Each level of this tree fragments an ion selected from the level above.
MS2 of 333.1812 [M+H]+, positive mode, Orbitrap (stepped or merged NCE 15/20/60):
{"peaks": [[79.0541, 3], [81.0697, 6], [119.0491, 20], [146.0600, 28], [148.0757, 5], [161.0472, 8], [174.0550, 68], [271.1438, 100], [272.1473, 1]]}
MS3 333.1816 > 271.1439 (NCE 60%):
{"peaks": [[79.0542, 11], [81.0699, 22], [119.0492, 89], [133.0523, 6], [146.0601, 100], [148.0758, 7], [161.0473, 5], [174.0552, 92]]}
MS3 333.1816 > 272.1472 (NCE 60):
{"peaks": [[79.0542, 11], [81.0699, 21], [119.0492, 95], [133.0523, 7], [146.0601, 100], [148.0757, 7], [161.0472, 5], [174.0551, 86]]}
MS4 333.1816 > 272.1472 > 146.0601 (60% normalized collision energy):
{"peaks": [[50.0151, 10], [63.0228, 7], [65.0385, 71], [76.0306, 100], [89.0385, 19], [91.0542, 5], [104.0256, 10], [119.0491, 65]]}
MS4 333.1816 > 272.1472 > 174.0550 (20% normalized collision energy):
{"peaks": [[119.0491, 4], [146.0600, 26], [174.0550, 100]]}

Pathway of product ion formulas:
C18H25N2O4+ -(C2H6O2)-> C16H19N2O2+
Formula: C18H24N2O4
Smiles: COc1ccc2cc(C(=O)NCC3(OCCO)CCCC3)[nH]c2c1
